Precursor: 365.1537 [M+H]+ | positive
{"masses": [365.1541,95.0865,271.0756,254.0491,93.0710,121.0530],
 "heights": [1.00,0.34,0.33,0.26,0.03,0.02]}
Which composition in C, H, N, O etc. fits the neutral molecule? C18H24N2O4S. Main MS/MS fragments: 271.0756 C11H15N2O4S+; 254.0491 C11H12NO4S+; 95.0865 C7H11+. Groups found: amide, sulfone, benzene ring, pyrrolidine. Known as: N,N-dimethyl-2-(4-{1-methyl-7-azabicyclo[2.2.1]heptane-7-carbonyl}benzenesulfonyl)acetamide. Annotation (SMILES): CN(C)C(=O)CS(=O)(=O)c1ccc(C(=O)N2C3CCC2(C)CC3)cc1. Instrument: Bruker timsTOF Pro 2. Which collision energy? stepped 20/40/60 eV. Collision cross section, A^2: 188.4.
